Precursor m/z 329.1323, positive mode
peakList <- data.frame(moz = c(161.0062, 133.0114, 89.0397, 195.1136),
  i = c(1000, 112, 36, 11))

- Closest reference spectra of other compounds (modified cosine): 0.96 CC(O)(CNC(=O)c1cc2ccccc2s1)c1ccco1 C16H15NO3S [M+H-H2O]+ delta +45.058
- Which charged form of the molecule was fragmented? [M+H]+
- Formulas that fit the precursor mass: C18H20N2O2S (+1.4 ppm), C8H21FN8OS2 (-4.1 ppm), C10H19ClF2N6O2 (+7.4 ppm); 59 CHNOPSFCl formulas within 10 ppm
- Provide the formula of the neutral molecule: C18H20N2O2S
- Annotated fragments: 161.0062 C9H5OS+; 133.0114 C8H5S+
- SMILES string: O=C(c1cc2ccccc2s1)N1CCC(N2CCCC2=O)CC1
- Chemical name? 1-[1-(1-benzothiophene-2-carbonyl)piperidin-4-yl]pyrrolidin-2-one
- Instrument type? Bruker timsTOF Pro 2
- Collision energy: 40 eV
- CCS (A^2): 176.9
